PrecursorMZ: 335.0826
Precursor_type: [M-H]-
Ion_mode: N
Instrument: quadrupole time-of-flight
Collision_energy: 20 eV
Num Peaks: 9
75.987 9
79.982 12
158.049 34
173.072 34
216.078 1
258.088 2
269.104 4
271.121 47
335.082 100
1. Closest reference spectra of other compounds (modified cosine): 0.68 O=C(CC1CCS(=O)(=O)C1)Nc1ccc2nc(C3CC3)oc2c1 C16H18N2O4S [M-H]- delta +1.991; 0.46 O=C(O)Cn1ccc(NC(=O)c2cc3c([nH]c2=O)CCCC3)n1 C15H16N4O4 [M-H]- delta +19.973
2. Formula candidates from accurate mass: C14H16N4O4S (+1.9 ppm), C10H22ClFN2O5S (-6.9 ppm), C14H19ClF2N2OS (+7.2 ppm); 95 CHNOPSFCl formulas within 10 ppm
3. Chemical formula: C14H16N4O4S
4. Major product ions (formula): 173.072 C10H9N2O-, 79.982 H2NO2S-, 75.987 CH2NOS-
5. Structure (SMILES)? c1cc(OC)ccc1-n1ccc(C(=O)N2CC(S(N)(=O)=O)C2)n1
